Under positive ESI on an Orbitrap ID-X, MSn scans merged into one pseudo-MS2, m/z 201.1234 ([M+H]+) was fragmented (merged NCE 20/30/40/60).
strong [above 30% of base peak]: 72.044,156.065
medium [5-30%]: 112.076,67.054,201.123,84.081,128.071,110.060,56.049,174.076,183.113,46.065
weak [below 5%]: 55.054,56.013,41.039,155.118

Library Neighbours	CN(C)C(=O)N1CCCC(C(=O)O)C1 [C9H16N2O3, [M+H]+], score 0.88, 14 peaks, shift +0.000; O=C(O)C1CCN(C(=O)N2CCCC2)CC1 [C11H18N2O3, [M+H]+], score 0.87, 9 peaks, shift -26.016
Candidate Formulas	C9H16N2O3 (+0.2 ppm)
Formula	C9H16N2O3
Diagnostic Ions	84.081 = tetrahydropyridinium (piperidine type)
Smiles	CN(C)C(=O)N1CCC(C(=O)O)CC1
Name	1-(dimethylcarbamoyl)piperidine-4-carboxylic acid
